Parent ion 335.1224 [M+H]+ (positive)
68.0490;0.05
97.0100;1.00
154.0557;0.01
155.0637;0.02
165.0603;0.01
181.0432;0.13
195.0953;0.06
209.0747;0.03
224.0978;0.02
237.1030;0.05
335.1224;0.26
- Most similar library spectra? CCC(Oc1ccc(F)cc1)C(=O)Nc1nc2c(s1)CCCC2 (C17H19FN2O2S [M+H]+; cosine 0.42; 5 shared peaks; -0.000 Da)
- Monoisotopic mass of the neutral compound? 334.1151
- Which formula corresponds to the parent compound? C17H19FN2O2S
- Can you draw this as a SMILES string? O=C(COc1ccc(F)cc1)NC1CCN(Cc2ccsc2)C1
- MS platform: Orbitrap ID-X
- Energy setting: 30% (normalized)
